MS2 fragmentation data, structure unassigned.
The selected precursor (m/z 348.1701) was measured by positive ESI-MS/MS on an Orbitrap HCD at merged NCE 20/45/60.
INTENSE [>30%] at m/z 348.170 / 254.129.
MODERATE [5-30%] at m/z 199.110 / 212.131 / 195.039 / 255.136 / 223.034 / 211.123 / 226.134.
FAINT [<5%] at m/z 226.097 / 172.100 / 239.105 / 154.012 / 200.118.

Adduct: [M+H]+
Formula: C21H21N3O2
Smiles: CC(Oc1ccccc1)C(=O)Nc1cccc(-c2cnc3n2CCC3)c1
